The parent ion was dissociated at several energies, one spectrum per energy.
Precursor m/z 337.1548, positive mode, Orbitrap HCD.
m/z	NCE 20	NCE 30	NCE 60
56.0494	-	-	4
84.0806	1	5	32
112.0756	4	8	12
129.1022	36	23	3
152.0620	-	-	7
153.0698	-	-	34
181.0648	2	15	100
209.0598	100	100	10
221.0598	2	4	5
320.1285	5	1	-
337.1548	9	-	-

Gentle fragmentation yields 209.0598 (C14H9O2+) as the main ion, while stronger fragmentation makes 181.0648 (C13H9O+) the main ion.
Question: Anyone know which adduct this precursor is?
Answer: [M+H]+
Question: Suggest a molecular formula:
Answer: C20H20N2O3
Question: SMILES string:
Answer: NC(=O)C1CCCN(C(=O)Cc2cc3c(ccc4ccccc43)o2)C1
